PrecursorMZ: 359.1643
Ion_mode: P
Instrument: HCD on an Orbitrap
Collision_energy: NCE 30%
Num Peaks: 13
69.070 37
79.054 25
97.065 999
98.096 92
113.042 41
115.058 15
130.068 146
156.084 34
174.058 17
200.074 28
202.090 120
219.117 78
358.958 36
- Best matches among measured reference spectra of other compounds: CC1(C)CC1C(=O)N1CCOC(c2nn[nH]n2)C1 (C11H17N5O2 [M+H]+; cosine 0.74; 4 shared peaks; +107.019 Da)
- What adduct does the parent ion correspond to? [M+H]+
- Which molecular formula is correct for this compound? C16H26N2O5S
- Determine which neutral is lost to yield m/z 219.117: C7H8O3
